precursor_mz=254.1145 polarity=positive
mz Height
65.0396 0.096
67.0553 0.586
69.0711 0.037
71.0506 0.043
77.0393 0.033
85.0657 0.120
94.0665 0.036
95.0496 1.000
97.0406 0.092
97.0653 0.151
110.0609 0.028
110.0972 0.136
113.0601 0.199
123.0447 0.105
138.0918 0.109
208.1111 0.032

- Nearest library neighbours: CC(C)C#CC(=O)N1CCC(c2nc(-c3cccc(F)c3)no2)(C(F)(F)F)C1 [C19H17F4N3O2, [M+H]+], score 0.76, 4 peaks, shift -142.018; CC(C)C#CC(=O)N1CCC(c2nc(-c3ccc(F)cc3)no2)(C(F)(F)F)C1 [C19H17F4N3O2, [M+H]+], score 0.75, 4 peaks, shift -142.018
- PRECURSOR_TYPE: [M+H]+
- Possible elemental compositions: C10H20ClNO4 (-3.4 ppm), C11H15N3O4 (+3.8 ppm), C8H19N3O4S (-9.5 ppm); 15 CHNOPSFCl formulas within 10 ppm
- Formula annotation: C11H15N3O4
- Assign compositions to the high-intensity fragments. 138.0918 C8H12NO+; 123.0447 C7H7O2+; 113.0601 C6H9O2+; 110.0972 C7H12N+; 97.0653 C6H9O+; 95.0496 C6H7O+; 85.0657 C5H9O+; 67.0553 C5H7+
- Resolved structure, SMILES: CC(NC(=O)C1(C(=O)O)CC1(C)C)c1ncon1
- Which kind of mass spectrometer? Bruker timsTOF Pro 2
- Which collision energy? 40 eV
- Collision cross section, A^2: 154.7
